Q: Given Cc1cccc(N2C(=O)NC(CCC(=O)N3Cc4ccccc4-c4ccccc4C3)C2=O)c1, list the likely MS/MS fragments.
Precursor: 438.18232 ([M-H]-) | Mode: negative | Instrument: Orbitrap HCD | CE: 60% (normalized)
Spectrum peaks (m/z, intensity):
41.99806(55)
81.99299(3)
82.02942(3)
106.06570(100)
132.04481(38)
134.06055(10)
161.07130(42)
189.06613(39)
201.06615(19)
